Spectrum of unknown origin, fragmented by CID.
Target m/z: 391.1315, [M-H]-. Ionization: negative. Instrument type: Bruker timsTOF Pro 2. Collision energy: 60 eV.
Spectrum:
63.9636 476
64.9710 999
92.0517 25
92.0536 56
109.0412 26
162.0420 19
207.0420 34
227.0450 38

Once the [M-H]- adduct is accounted for, M = 391.1315 + 1.0073 = 392.1388 Da.
Only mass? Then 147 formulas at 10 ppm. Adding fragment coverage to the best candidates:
C12H21FN8O4S -0.7 ppm, 100%
C17H23F3N2O3S +1.6 ppm, 100%
C15H20N8O3S +2.2 ppm, 100%
Same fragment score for C17H23F3N2O3S and C15H20N8O3S; reported formula C17H23F3N2O3S (error +1.6 ppm, RDBE 6).
Subformula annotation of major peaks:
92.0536 C3H10NS-, loss of C14H12F3NO3
64.9710 HO2S-, loss of C17H21F3N2O
63.9636 O2S-, loss of C17H22F3N2O
So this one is 2-(2,3-dihydro-1-benzofuran-5-yl)-N-[1-(2,2,2-trifluoroethyl)piperidin-4-yl]ethane-1-sulfonamide, C17H23F3N2O3S, with SMILES O=S(=O)(CCc1ccc2c(c1)CCO2)NC1CCN(CC(F)(F)F)CC1.
